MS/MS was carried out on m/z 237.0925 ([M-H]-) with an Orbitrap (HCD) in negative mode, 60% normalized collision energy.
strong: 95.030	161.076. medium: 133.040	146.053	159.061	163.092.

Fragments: 163.092 C11H12F-, 161.076 C11H10F-, 159.061 C11H8F-, 146.053 C10H7F-, 95.030 C6H4F-
Formula: C13H15FO3
Smiles: C(c1ccc(F)cc1)C1(C(=O)O)CCOCC1
